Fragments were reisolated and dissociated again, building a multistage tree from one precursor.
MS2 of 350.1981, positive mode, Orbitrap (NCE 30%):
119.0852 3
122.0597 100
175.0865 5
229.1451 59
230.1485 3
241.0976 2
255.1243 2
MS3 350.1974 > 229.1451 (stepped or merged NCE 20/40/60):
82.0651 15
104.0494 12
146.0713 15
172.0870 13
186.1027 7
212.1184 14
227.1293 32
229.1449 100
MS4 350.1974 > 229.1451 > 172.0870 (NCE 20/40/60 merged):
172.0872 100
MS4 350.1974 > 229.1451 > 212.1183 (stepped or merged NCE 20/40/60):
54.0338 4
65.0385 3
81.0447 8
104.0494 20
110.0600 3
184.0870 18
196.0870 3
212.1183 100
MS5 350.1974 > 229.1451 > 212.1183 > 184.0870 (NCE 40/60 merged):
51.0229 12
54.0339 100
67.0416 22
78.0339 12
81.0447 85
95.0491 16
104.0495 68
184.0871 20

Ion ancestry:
C20H24N5O+ -(C7H7NO)-> C13H17N4+ -(C3H7N)-> C10H10N3+
C20H24N5O+ -(C7H7NO)-> C13H17N4+ -(H3N)-> C13H14N3+ -(C2H4)-> C11H10N3+
1. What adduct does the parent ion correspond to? [M+H]+
2. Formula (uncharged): C20H23N5O
3. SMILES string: C(=O)(c1cc(C)[nH]c1C)N1CCC(c2nc(-c3ccccc3)n[nH]2)CC1
